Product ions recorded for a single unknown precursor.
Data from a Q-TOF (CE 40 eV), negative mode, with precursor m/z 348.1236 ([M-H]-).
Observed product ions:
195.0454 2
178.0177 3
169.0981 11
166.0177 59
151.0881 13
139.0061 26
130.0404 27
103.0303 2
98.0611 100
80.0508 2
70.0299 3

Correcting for [M-H]-, the parent compound comes out at 348.1236 + 1.0073 = 349.1309 Da.
The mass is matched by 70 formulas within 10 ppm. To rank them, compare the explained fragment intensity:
C11H17F2N7O4 -0.4 ppm, 100%
C16H20ClN5O2 +0.9 ppm, 100%
C15H20N5O3P +1.4 ppm, 100%
Explained-intensity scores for C16H20ClN5O2 and C11H17F2N7O4 are indistinguishable; the molecular formula is C16H20ClN5O2 (+0.9 ppm, RDBE 9).
Taking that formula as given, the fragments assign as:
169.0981 C8H13N2O2-, loss of C8H6ClN3
166.0177 C7H5ClN3-, loss of C9H14N2O2
151.0881 C8H11N2O-, loss of C8H8ClN3O
130.0404 C7H4N3-, loss of C9H15ClN2O2
98.0611 C5H8NO-, loss of C11H11ClN4O
It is N-(2-{3-chloropyrazolo[1,5-a]pyrimidin-6-yl}ethyl)-3-(cyclobutylformamido)propanamide, C16H20ClN5O2; SMILES string O=C(CCNC(=O)C1CCC1)NCCc1cnc2c(Cl)cnn2c1.
